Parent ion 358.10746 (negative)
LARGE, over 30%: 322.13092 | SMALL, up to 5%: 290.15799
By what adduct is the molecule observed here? [M+Cl]-. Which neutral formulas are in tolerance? C17H17N5O2 (-0.5 ppm), C14H21ClF3N3 (+1.4 ppm), C9H19ClFN9O (-1.4 ppm), C9H21N7O4S (+1.5 ppm), C11H22ClF4N3O (-2.1 ppm); 17 CHNOPSFCl formulas within 5 ppm. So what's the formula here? C17H17N5O2. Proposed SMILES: COC(C(=O)Nc1cccc(-c2nnnn2C)c1)c1ccccc1. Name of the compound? 2-methoxy-N-[3-(1-methyl-1H-1,2,3,4-tetrazol-5-yl)phenyl]-2-phenylacetamide. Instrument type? Orbitrap ID-X. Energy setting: NCE 20.
